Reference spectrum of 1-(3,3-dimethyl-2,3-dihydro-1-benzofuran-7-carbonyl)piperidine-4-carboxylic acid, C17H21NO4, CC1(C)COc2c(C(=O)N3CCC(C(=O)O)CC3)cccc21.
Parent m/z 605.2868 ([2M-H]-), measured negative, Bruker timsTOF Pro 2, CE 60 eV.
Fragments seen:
147.0803 24
147.0881 7
258.1512 6
302.1402 100
Collision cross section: 243.7
